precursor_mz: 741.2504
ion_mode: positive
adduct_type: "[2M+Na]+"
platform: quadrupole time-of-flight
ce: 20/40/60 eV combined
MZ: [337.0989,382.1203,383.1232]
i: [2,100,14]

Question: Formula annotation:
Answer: C18H21N3O3S
